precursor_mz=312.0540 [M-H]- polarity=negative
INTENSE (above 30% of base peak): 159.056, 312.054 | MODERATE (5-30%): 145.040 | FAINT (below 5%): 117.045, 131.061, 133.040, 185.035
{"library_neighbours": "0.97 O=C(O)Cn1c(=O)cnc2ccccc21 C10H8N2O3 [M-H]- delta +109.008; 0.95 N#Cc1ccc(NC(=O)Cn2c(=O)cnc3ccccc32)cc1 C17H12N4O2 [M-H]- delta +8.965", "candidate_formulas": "C16H12ClN3O2 (-1.7 ppm), C11H12ClF4N3O (+2.5 ppm), C10H17Cl2F4NO (-3.4 ppm); 30 CHNOPSFCl formulas within 5 ppm", "formula": "C16H12ClN3O2", "fragments": "185.035 C10H5N2O2-; 159.056 C9H7N2O-; 145.040 C8H5N2O-; 131.061 C8H7N2-; 117.045 C7H5N2-", "rdbe": "12", "groups": "amide; benzene ring; aryl chloride", "smiles": "O=C(Cn1c(=O)cnc2ccccc21)Nc1ccc(Cl)cc1", "name": "N-(4-chlorophenyl)-2-(2-oxo-1(2H)-quinoxalinyl)acetamide", "instrument": "Orbitrap ID-X", "collision_energy": "NCE 20%"}
